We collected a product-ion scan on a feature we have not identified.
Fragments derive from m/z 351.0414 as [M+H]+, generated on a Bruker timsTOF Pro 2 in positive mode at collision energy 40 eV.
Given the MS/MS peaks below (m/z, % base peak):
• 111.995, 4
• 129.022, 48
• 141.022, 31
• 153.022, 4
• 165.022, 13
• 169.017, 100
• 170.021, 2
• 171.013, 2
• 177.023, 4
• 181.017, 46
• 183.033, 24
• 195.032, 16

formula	C15H12Cl2N4O2
smiles	O=C(Nc1ncccc1Cl)C1CC1C(=O)Nc1ncccc1Cl
